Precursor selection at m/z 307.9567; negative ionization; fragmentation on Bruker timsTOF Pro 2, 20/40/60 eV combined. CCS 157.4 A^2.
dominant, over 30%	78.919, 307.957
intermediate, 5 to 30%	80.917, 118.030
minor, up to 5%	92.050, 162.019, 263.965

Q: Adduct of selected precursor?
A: [M-H]-
Q: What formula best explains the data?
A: C12H8BrNO4
Q: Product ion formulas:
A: 118.030 C7H4NO-; 78.919 Br-
Q: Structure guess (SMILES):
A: O=C(O)c1ccc(NC(=O)c2coc(Br)c2)cc1
Q: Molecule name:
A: 4-(5-bromofuran-3-amido)benzoic acid
